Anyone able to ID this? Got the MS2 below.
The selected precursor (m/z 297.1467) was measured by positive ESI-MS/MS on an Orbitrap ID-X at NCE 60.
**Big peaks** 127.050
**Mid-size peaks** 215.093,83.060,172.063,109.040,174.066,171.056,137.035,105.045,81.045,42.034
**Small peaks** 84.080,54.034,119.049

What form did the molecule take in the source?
[M+H]+
Anyone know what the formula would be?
C15H16N6O
Write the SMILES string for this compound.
Cc1cc(C)n(-c2ccc(NC(=O)c3cn(C)cn3)cn2)n1
